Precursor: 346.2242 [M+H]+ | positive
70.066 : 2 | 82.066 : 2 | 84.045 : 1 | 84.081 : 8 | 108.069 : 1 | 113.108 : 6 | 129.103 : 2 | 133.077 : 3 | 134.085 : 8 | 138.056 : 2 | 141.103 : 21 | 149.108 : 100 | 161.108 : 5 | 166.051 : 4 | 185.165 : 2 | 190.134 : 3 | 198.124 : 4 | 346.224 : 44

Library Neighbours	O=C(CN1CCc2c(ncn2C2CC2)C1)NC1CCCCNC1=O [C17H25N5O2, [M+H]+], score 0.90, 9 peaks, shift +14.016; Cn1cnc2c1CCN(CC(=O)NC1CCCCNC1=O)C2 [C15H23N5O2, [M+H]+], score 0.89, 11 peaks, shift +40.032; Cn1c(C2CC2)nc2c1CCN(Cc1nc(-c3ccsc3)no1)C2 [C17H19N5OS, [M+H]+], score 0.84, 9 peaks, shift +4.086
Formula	C18H27N5O2
Rdbe	8
Smiles	Cn1c(C2CC2)nc2c1CCN(CC(=O)NC1CCCCNC1=O)C2
Instrument	Bruker timsTOF Pro 2
Collision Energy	20/40/60 eV combined
Ccs	178.5
